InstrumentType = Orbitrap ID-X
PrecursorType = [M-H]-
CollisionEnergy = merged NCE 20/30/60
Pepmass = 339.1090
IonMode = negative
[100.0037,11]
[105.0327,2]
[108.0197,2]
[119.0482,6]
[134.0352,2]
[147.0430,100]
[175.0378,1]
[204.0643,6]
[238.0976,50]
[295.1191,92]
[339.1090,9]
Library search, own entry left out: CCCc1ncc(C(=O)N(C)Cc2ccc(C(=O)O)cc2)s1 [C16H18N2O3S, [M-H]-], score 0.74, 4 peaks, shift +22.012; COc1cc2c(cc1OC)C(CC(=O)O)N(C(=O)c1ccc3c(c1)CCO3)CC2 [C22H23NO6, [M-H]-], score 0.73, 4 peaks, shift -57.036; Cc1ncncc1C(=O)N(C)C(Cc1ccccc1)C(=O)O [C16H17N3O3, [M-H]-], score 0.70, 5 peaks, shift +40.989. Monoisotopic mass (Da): 340.1172. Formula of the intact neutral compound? C17H16N4O4. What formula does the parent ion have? C17H15N4O4-. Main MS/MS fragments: 295.1191 C16H15N4O2-, 238.0976 C14H12N3O-, 147.0430 C7H5N3O-. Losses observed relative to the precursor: CO2 (carbon dioxide) to 295.1191. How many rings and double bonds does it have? 12. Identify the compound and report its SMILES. O=C(O)CNC(=O)c1c(=O)cc(CCc2ccccc2)n2[nH]cnc12. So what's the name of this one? Enarodustat.
